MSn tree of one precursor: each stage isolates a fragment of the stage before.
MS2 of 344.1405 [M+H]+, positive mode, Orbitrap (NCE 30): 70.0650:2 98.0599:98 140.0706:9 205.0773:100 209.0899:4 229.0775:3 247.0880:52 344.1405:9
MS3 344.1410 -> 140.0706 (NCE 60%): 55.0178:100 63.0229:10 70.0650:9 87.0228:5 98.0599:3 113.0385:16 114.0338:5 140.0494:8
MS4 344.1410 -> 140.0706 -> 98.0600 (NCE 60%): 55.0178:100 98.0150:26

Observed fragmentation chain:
C18H19FN3O3+ -(C11H9FN2O)-> C7H10NO2+ -(C2H2O)-> C5H8NO+
FORMULA	C18H18FN3O3
SMILES	c1nc(Oc2ccccc2F)ccc1NC(=O)CC1CCCC(=O)N1
